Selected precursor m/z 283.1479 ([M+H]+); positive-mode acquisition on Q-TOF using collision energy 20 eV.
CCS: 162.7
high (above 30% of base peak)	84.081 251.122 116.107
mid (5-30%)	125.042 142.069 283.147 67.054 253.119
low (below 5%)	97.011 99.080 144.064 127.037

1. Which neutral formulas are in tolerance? C14H19F5 (-0.2 ppm), C14H22N2O2S (+1.5 ppm), C12H27O3PS (-4.4 ppm), C11H20F2N2O4 (+5.4 ppm); 22 CHNOPSFCl formulas within 10 ppm
2. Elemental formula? C14H22N2O2S
3. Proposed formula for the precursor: C14H23N2O2S+
4. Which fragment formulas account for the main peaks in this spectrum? 251.122 C13H19N2OS+; 116.107 C6H14NO+; 84.081 C5H10N+
5. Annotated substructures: methoxy; urea; thiophene
6. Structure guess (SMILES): COC1(CNC(=O)NCC(C)c2ccsc2)CCC1
7. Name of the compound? 3-[(1-methoxycyclobutyl)methyl]-1-[2-(thiophen-3-yl)propyl]urea
